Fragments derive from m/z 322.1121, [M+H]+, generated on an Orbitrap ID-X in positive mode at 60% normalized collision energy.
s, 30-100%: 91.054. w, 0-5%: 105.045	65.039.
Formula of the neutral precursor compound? C17H15N5S. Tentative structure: CCC(c1ccccc1)c1nn2c(-c3ccccn3)nnc2s1.
